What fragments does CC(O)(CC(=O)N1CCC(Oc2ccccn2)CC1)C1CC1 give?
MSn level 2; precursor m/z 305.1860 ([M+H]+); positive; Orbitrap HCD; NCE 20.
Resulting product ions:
81.0698 43
82.0651 43
84.0807 137
96.0443 74
109.0648 374
110.0600 104
122.0964 21
150.0914 141
176.1072 28
192.1382 999
204.1019 214
205.0973 29
287.1756 351
